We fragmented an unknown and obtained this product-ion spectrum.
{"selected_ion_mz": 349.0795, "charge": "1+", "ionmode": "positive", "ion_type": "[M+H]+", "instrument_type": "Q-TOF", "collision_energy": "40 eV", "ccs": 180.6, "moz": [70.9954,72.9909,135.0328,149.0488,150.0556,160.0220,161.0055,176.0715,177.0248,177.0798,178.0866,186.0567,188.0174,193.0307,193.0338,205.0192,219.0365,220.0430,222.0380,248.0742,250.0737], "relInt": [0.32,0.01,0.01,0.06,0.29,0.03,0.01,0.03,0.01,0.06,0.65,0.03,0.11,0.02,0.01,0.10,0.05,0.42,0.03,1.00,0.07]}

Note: [M+H]+ assumed; M = 349.0795 - 1.0073 = 348.0722 Da.
Accurate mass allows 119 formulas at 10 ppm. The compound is C15H16N4O2S2 (+2.2 ppm, 10 rings plus double bonds).
Major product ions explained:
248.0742 C13H14NO2S+, loss of C2H3N3S
220.0430 C11H10NO2S+, loss of C4H7N3S
188.0174 C10H6NOS+, loss of C5H11N3OS
160.0220 C9H6NS+, loss of C6H11N3O2S
Substructure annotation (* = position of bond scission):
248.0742 *Cc1csc(-c2ccc(OCC)c(OC)c2)n1
188.0174 *c1csc(-c2ccc(*)c(OC)c2)n1
Annotation: COc1cc(-c2nc(CSc3nnc[nH]3)cs2)ccc1OCC, C15H16N4O2S2
